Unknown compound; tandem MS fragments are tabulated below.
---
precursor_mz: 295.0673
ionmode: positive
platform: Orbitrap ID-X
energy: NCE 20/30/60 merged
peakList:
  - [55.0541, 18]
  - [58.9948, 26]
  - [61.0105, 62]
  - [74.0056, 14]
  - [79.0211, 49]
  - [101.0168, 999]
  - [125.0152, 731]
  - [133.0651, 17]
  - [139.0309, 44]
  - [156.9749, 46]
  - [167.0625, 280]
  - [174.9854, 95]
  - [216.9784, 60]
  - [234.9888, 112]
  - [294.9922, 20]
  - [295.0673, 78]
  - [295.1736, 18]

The [M+H]+ assignment implies a neutral mass of 295.0673 - 1.0073 = 294.0600 Da.
Entry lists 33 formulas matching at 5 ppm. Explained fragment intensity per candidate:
C11H16ClFN2O2S -1.6 ppm, 93%
C14H15ClN2OS +2.3 ppm, 93%
C13H15N2O2PS +2.9 ppm, 82%
Tied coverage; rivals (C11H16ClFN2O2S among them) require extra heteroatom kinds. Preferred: C14H15ClN2OS, +2.3 ppm, RDBE 8.
Proposed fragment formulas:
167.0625 C10H12Cl+, loss of C4H4N2OS
125.0152 C7H6Cl+, loss of C7H10N2OS; chlorobenzyl
101.0168 C3H5N2S+, loss of C11H11ClO
What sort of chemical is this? Benzenoids > Benzene and substituted derivatives > Phenylacetamides
Annotated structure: 4-CMTB (C14H15ClN2OS), CC(C)C(C(=O)Nc1nccs1)c1ccc(Cl)cc1
